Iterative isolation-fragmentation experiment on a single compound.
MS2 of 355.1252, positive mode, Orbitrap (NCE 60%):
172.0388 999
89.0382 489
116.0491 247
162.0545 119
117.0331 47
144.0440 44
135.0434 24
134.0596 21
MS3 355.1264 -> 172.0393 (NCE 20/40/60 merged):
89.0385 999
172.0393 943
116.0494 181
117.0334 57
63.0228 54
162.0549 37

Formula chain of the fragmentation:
C17H18F3N2O3+ -(C7H12F3NO)-> C10H6NO2+
Adduct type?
[M+H]+
Based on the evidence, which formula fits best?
C17H17F3N2O3
2D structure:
O=C(c1ccc(-c2cnco2)cc1)N1CCCC(O)(C(F)(F)F)CC1
